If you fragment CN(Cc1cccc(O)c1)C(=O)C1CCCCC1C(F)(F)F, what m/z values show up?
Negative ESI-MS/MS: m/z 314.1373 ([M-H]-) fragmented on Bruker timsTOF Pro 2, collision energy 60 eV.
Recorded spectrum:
{91.0551, 0.10}
{93.0338, 0.04}
{105.0583, 0.10}
{106.0420, 0.29}
{107.0495, 0.38}
{118.0311, 0.06}
{120.0454, 0.57}
{133.0538, 0.25}
{136.0759, 0.06}
{146.0620, 0.15}
{148.0773, 1.00}
{153.0595, 0.11}
